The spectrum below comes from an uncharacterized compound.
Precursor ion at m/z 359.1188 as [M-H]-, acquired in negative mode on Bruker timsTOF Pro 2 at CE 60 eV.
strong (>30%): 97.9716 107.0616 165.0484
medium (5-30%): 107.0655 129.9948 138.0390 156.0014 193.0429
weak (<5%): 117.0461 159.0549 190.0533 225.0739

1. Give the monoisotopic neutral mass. 360.1256
2. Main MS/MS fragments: 165.0484 C8H9N2S-; 156.0014 C5H4N2O2S-; 138.0390 C7H8NS-; 117.0461 C7H5N2-; 107.0616 C6H7N2-
3. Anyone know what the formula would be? C17H20N4O3S
4. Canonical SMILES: COC(=O)c1sc(NC(=O)c2cc(C3CC3)[nH]n2)nc1C1CCCC1
5. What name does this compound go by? methyl 4-cyclopentyl-2-(5-cyclopropyl-1H-pyrazole-3-amido)-1,3-thiazole-5-carboxylate
